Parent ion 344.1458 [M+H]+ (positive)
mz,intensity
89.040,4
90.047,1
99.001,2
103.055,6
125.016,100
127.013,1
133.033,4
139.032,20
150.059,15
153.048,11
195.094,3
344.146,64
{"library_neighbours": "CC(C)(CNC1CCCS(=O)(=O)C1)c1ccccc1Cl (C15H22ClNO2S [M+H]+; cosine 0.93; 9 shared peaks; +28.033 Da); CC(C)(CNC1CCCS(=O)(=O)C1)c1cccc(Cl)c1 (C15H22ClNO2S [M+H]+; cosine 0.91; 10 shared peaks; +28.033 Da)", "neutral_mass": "343.1373", "candidate_formulas": "C10H17F4N7O2 (+1.6 ppm), C15H20ClF2N5 (+2.9 ppm), C17H26ClNO2S (+3.6 ppm), C13H16F3N7O (+4.9 ppm), C18H18F5N (+7.5 ppm); 55 CHNOPSFCl formulas within 10 ppm", "formula": "C17H26ClNO2S", "precursor_ion": "C17H27ClNO2S+", "fragments": "153.048 C9H10Cl+; 150.059 C5H12NO2S+; 133.033 C5H9O2S+; 125.016 C7H6Cl+", "diagnostic_ions": "125.016 = chlorobenzyl", "groups": "sulfone; secondary amine; benzene ring; aryl chloride", "smiles": "CCC(CC)(CNC1CCCS(=O)(=O)C1)c1ccc(Cl)cc1", "name": "3-{[2-(4-chlorophenyl)-2-ethylbutyl]amino}-1lambda6-thiane-1,1-dione", "instrument": "Bruker timsTOF Pro 2", "collision_energy": "20/40/60 eV combined", "ccs": "180.7"}
